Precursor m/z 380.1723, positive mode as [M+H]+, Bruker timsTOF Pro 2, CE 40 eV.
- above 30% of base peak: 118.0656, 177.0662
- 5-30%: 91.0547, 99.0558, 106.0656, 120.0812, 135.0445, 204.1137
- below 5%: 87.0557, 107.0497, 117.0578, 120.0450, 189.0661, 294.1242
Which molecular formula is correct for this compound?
C20H21N5O3
Annotated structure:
N1CCN(Cc2ccccc2NCc2nnc(-c3ccccc3OC)o2)C1=O
